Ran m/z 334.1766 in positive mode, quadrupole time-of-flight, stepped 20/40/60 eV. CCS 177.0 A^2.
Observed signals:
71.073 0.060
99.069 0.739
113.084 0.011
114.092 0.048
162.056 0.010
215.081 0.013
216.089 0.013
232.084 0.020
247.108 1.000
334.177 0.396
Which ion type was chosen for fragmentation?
[M+H]+
Formula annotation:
C17H23N3O4
Compound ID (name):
2-(4-cyano-2-methoxyphenoxy)-N-methyl-N-[2-(morpholin-4-yl)ethyl]acetamide
Which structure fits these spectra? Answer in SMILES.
COc1cc(C#N)ccc1OCC(=O)N(C)CCN1CCOCC1
